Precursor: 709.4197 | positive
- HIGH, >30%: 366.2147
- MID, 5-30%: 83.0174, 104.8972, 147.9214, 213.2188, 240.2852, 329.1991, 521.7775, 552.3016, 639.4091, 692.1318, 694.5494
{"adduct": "[2M+Na]+", "neutral_mass": "343.2147", "formula": "C21H29NO3", "smiles": "O=C(CC1COC(=O)C1)NC(Cc1ccccc1)CC1CCCCC1", "name": "N-(1-cyclohexyl-3-phenylpropan-2-yl)-2-(5-oxooxolan-3-yl)acetamide", "instrument": "Bruker timsTOF Pro 2", "collision_energy": "40 eV", "ccs": "273.8"}
